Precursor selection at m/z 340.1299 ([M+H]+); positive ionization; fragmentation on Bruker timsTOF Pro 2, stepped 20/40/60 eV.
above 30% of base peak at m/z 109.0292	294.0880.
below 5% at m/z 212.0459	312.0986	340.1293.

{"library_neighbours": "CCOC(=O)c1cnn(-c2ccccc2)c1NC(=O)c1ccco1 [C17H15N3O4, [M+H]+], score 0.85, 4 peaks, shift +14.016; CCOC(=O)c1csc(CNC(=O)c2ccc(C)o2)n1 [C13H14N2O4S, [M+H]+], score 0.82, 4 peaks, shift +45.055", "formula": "C18H17N3O4", "fragments": "294.0880 C16H12N3O3+, 212.0459 C11H6N3O2+, 109.0292 C6H5O2+", "name": "ethyl 1-[3-(2-methylfuran-3-amido)phenyl]-1H-pyrazole-3-carboxylate", "smiles": "c1cc(C(=O)Nc2cccc(-n3ccc(C(=O)OCC)n3)c2)c(C)o1"}
